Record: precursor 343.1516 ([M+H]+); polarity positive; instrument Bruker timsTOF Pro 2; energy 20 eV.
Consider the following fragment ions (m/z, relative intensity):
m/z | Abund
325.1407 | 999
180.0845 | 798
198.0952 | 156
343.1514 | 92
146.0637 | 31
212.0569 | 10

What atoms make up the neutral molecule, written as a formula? C16H26N2O2S2
Give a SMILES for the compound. CC(C)CNC(=O)CS(=O)Cc1csc(C2CCCCC2)n1
Proposed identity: 2-[(2-cyclohexyl-1,3-thiazol-4-yl)methanesulfinyl]-N-(2-methylpropyl)acetamide
